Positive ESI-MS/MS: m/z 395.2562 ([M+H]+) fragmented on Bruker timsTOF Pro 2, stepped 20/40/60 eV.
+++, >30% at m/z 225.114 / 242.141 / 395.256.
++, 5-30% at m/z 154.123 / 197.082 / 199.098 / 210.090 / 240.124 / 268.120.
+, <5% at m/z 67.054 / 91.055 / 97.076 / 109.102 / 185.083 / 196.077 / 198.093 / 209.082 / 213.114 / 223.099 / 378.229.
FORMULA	C22H30N6O
SMILES	NC1CCCCCCC1C(=O)N1CCC(c2nccc(-c3cncnc3)n2)CC1
